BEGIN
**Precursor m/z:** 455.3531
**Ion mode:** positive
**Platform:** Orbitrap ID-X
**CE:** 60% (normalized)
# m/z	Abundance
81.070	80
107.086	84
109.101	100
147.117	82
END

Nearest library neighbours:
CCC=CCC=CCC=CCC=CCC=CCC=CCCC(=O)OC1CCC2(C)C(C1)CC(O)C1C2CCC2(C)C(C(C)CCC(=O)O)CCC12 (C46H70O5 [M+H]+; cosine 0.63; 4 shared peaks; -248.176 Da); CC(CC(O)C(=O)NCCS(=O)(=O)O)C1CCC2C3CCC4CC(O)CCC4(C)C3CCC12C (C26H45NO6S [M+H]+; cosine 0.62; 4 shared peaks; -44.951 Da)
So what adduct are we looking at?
[M+H-2H2O]+
Best-fit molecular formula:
C30H50O5
Assign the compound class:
Lipids and lipid-like molecules > Prenol lipids > Terpene glycosides
Natural-product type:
Terpenoids > Triterpenoids > Cycloartane triterpenoids
Canonical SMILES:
CC(C)(O)C1CCC(C)(C2C(O)CC3(C)C4CC(O)C5C(C)(C)C(O)CCC56CC46CCC23C)O1
Proper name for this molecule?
Cycloastragenol
